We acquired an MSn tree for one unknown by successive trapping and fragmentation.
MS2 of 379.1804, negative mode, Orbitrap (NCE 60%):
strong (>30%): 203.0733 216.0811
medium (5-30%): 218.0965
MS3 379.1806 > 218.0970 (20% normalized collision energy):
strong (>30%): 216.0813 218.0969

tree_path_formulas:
C26H23N2O- -(C10H11NO)-> C16H12N-
Adduct: [M-H]-
Formula: C26H24N2O
Smiles: CCC(NC(=O)c1c(C)c(-c2ccccc2)nc2ccccc12)c1ccccc1
